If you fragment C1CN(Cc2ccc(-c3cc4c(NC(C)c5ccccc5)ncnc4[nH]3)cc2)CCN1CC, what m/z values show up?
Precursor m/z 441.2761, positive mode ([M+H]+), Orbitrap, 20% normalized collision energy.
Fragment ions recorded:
> 30 % at m/z 327.160 [C21H19N4+], 441.276 [C27H33N6+].
5–30 % at m/z 223.098 [C13H11N4+].
≤ 5 % at m/z 337.212 [C19H25N6+].
